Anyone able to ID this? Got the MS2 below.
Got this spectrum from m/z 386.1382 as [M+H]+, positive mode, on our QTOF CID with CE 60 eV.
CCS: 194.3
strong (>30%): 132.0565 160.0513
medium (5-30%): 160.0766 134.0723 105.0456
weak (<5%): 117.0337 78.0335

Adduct [M+H]+ -> M = 386.1382 - 1.0073 = 385.1309 Da
Candidates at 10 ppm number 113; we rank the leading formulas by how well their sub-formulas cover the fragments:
C14H17F2N7O4 -0.2 ppm, 100%
C16H23N3O6S +0.4 ppm, 100%
C19H20ClN5O2 +1.0 ppm, 100%
C14H21Cl2N9 +3.2 ppm, 100%
Spectrum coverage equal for C19H20ClN5O2 and C14H21Cl2N9. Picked C19H20ClN5O2, +1.0 ppm, RDBE 12.
Observed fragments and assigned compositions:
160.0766 C10H10NO+, loss of C9H11ClN4O
160.0513 C8H6N3O+, loss of C11H15ClN2O
132.0565 C7H6N3+, loss of C12H15ClN2O2
Matched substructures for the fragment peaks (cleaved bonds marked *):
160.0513 *C(=O)c1cncc2ncn(C)c12
132.0565 *c1cncc2ncn(C)c12
Formula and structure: C19H20ClN5O2; CC(C)CNC(=O)c1ccc(NC(=O)c2cncc3ncn(C)c23)cc1Cl
